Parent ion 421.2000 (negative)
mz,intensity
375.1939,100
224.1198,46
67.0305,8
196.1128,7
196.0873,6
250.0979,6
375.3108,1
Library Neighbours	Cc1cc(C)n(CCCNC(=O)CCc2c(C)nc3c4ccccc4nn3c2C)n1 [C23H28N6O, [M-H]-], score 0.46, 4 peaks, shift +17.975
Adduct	[M+HCOO]-
Candidate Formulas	C21H24N6O (+1.7 ppm), C20H28N2O5 (+5.3 ppm), C19H34Cl2N2O (-8.0 ppm), C10H30Cl2N10O (+9.8 ppm); 60 CHNOPSFCl formulas within 10 ppm
Formula	C21H24N6O
Smiles	Cc1nc2c3ccccc3nn2c(C)c1CCC(=O)NC(C)Cn1cccn1
Name	3-{2,4-dimethylpyrimido[1,2-b]indazol-3-yl}-N-[1-(1H-pyrazol-1-yl)propan-2-yl]propanamide
Instrument	Bruker timsTOF Pro 2
Collision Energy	20/40/60 eV combined
Ccs	204.6
